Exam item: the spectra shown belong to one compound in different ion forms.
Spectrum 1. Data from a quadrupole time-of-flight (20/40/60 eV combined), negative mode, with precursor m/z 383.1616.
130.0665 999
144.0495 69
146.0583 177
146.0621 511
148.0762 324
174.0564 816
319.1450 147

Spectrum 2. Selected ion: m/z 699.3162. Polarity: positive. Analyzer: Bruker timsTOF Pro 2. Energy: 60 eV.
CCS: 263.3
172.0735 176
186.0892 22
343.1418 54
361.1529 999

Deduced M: 338.1634 from 383.1616 as [M+HCOO]-; 338.1635 from 699.3162 as [2M+Na]+.
- Which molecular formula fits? C20H22N2O3
- Assign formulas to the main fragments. from the [M+HCOO]- precursor, 319.1450 C20H19N2O2-, 174.0564 C10H8NO2-, 148.0762 C9H10NO-, 146.0621 C9H8NO-, 130.0665 C9H8N-
- Proper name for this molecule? 1-(2-hydroxy-2,3-dihydro-1H-inden-1-yl)-3-[2-(2-methoxyphenyl)cyclopropyl]urea
- Inferred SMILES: COc1ccccc1C1CC1NC(=O)NC1c2ccccc2CC1O
